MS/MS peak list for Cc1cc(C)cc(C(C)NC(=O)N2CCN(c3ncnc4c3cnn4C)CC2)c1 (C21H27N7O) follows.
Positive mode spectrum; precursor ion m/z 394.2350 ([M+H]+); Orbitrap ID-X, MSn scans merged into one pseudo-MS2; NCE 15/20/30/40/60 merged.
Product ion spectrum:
+++ (over 30%): 176.093 [C8H10N5+]	91.054 [C7H7+]	105.070 [C8H9+]. ++ (5 to 30%): 133.101 [C10H13+]	245.115 [C11H13N6O+]	219.135 [C10H15N6+]	65.038	262.141 [C11H16N7O+]	202.109 [C10H12N5+]	95.049	79.054	51.023 [C4H3+]	77.038 [C6H5+]	115.054 [C9H7+]	133.051 [C6H5N4+]	44.049 [C2H6N+].
